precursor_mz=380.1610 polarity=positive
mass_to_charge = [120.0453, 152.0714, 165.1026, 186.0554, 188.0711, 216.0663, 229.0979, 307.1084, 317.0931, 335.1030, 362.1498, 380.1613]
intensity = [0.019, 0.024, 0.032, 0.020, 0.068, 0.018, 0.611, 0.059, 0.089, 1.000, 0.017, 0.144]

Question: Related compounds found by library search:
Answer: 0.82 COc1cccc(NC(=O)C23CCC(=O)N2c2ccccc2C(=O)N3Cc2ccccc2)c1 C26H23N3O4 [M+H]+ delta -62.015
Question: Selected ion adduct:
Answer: [M+H]+
Question: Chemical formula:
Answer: C21H21N3O4
Question: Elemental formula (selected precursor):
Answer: C21H22N3O4+
Question: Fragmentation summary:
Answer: 335.1030 C19H15N2O4+, 317.0931 C19H13N2O3+, 307.1084 C18H15N2O3+, 229.0979 C13H13N2O2+, 188.0711 C11H10NO2+
Question: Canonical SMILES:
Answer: CCN1C(=O)c2ccccc2N2C(=O)CCC12C(=O)Nc1cccc(OC)c1
Question: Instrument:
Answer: Bruker timsTOF Pro 2
Question: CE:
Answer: 20 eV
Question: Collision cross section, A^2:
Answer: 190.8
